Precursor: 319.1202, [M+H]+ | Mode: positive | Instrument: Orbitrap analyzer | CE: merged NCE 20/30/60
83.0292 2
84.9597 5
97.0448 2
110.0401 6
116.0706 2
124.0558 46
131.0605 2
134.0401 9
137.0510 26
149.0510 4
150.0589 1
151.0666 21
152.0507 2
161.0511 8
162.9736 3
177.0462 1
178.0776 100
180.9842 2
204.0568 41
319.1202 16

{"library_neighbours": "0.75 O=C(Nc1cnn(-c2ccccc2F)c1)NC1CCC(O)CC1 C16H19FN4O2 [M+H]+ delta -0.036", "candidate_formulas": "C15H15FN4O3 (+0.3 ppm), C13H17F3N4S (+1.0 ppm), C18H14N4O2 (+3.9 ppm), C14H19FO7 (+4.5 ppm); 29 CHNOPSFCl formulas within 5 ppm", "formula": "C15H15FN4O3", "fragments": "204.0568 C10H7FN3O+; 178.0776 C9H9FN3+; 161.0511 C9H6FN2+", "smiles": "O=C(Nc1ccnn1-c1ccc(F)cc1)NC1CC(C(=O)O)C1"}
